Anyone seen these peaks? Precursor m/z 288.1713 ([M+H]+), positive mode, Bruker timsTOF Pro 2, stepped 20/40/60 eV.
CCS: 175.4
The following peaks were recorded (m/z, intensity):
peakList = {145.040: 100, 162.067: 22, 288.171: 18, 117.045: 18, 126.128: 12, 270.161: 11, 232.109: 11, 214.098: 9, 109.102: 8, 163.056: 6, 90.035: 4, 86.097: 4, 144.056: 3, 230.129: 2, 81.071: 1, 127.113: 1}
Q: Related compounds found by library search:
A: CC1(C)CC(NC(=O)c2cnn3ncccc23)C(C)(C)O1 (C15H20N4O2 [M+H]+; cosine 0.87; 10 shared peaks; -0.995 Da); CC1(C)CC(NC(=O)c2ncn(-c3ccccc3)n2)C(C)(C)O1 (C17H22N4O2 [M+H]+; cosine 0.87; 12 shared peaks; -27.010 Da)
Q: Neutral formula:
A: C16H21N3O2
Q: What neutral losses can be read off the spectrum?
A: H2O (water) to 270.161
Q: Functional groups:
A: amide; pyridine
Q: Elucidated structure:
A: CC1(C)CC(NC(=O)c2c[nH]c3cccnc23)C(C)(C)O1
